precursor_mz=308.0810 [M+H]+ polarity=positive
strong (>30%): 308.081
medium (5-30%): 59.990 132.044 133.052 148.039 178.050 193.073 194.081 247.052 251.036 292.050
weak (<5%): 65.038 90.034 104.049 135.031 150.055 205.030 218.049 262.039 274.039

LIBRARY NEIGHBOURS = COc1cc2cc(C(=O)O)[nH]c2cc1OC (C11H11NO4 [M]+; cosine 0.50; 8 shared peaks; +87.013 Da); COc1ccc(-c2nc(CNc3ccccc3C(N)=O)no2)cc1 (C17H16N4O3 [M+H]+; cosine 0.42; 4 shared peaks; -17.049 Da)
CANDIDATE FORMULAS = C12H13N5O3S (-0.6 ppm), C13H19Cl2NO3 (-1.5 ppm), C7H16F2N3O6P (-2.5 ppm); 31 CHNOPSFCl formulas within 5 ppm
FORMULA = C12H13N5O3S
FRAGMENTS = 292.050 C11H10N5O3S+, 274.039 C11H8N5O2S+, 262.039 C10H8N5O2S+, 218.049 C9H8N5S+
SMILES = COc1cc(-c2nnc3sc(N)nn23)cc(OC)c1OC
INSTRUMENT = Orbitrap ID-X, MSn scans merged into one pseudo-MS2
COLLISION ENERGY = merged NCE 20/40/45/60
